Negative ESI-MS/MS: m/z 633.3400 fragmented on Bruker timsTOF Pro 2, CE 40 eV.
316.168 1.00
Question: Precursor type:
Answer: [2M-H]-
Question: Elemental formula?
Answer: C17H23N3O3
Question: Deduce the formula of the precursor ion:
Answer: C34H45N6O6-
Question: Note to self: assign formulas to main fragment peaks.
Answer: 316.168 C17H22N3O3-
